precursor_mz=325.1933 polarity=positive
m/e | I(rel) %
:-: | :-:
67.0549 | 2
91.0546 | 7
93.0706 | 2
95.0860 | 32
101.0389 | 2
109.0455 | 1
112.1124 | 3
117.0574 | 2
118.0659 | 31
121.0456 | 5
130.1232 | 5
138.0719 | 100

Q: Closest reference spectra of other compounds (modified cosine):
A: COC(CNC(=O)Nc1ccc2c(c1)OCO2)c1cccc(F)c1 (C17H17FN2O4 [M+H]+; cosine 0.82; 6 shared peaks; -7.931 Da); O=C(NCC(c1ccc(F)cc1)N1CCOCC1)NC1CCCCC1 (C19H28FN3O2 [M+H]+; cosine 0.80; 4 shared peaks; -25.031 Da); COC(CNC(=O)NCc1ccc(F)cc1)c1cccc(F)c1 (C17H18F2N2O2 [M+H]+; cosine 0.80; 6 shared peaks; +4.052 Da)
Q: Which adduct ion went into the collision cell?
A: [M+H]+
Q: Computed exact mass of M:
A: 324.1849
Q: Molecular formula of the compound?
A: C17H25FN2O3
Q: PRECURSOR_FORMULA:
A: C17H26FN2O3+
Q: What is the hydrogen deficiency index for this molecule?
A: 6
Q: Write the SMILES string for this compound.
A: COC(CNC(=O)NC1CCCCC1CO)c1ccc(F)cc1
Q: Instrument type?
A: Bruker timsTOF Pro 2
Q: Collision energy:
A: 40 eV
Q: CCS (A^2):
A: 177.3
